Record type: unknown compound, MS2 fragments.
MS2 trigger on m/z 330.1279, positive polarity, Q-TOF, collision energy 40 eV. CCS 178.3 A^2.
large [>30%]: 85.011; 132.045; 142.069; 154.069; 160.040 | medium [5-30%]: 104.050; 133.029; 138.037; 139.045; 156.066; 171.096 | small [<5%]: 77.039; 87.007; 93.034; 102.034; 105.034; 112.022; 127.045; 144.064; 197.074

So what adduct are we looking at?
[M+H]+
Determine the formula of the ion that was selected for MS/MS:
C17H20N3O2S+
Suggest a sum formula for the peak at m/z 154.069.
C8H12NS+
Product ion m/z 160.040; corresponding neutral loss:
C8H14N2S
Neutral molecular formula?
C17H19N3O2S
Notes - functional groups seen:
amide; benzene ring; thiazole
Please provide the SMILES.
CC(C)c1nc(CCNC(=O)Cc2noc3ccccc23)cs1
